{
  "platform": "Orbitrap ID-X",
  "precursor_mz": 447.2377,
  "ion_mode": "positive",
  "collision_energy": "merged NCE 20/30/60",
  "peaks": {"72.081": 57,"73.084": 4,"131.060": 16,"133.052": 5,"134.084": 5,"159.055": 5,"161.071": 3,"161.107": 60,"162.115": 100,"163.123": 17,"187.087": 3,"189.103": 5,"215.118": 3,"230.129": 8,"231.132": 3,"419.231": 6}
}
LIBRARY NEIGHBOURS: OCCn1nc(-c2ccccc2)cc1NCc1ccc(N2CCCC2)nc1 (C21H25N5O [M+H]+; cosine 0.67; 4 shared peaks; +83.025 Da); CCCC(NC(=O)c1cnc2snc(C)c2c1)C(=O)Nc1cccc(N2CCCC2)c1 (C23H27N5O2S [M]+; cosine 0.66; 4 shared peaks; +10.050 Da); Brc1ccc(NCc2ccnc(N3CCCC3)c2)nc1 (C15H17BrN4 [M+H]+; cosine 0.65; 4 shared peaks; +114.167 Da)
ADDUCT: [M]+
FORMULA: C24H29N7O2
FRAGMENTS: 162.115 C10H14N2+, 161.107 C10H13N2+, 72.081 C4H10N+
SMILES: CCCC(NC(=O)Cc1ccc(-n2cnnn2)cc1)C(=O)Nc1cccc(N2CCCC2)c1
